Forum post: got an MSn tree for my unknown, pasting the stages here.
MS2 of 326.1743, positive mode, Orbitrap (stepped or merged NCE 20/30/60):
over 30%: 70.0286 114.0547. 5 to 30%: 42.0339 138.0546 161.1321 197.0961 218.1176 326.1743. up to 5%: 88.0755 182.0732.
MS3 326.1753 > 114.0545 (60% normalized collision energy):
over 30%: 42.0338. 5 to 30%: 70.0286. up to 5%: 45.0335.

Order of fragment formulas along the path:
C20H24NO3+ -(C15H16O)-> C5H8NO2+
Determine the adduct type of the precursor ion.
[M+H]+
Q: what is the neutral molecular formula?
C20H23NO3
Annotated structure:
Cc1ccc(C(CC(=O)N2CCOCC2)c2ccccc2)c(O)c1
